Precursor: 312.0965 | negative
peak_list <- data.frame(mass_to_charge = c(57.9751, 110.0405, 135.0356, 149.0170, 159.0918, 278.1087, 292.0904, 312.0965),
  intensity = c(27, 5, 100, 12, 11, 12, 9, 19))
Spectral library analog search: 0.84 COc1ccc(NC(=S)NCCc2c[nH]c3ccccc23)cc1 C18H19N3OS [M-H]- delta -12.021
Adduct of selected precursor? [M-H]-
Neutral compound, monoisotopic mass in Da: 313.1049
Candidate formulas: C12H25ClNO2PS (+1.8 ppm), C17H13F2N3O (+3.5 ppm), C17H16FN3S (-3.6 ppm); 26 CHNOPSFCl formulas within 5 ppm
Deduce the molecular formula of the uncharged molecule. C17H16FN3S
Compound: 1-(2-fluorophenyl)-3-[2-(1H-indol-3-yl)ethyl]thiourea
Q: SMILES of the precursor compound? Fc1ccccc1NC(=S)NCCc1c[nH]c2ccccc12
MS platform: Orbitrap ID-X
CE: 15% (normalized)
